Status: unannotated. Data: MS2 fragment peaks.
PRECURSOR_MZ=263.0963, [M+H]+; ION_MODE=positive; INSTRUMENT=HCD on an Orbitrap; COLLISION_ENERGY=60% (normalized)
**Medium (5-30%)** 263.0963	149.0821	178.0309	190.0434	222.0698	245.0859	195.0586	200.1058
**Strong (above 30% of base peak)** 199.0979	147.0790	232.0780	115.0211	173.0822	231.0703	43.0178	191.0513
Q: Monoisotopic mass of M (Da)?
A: 262.0888
Q: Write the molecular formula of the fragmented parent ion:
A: C12H15N4OS+
Q: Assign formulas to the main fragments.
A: 232.0780 C11H12N4S+; 231.0703 C11H11N4S+; 199.0979 C11H11N4+; 115.0211 C5H7OS+; 43.0178 C2H3O+
Q: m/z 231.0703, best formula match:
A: C11H11N4S+
Q: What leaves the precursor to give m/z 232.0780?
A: CH3O
Q: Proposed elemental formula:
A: C12H14N4OS
Q: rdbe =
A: 8
Q: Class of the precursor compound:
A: Organoheterocyclic compounds > Diazines > Pyrimidines and pyrimidine derivatives
Q: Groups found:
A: alcohol; thioether; pyrimidine
Q: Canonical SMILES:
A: C(O)CC1=C(C)N2Cc3cnc(C)nc3N=C2S1
Q: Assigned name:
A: Thiochrome
